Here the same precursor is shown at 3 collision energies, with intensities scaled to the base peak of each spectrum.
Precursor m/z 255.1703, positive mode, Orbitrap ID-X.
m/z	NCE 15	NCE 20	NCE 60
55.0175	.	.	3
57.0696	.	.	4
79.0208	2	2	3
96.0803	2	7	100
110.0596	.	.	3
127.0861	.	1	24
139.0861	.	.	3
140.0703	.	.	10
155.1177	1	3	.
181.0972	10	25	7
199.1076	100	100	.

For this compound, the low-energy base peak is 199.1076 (C9H15N2O3+) and the high-energy base peak is 96.0803 (C6H10N+).
In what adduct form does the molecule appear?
[M+H]+
Label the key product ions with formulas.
199.1076 C9H15N2O3+, 181.0972 C9H13N2O2+, 127.0861 C6H11N2O+, 96.0803 C6H10N+
What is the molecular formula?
C13H22N2O3
Which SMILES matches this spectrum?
CC(C)(C)OC(=O)N1CCCC2(CCC(=O)N2)C1
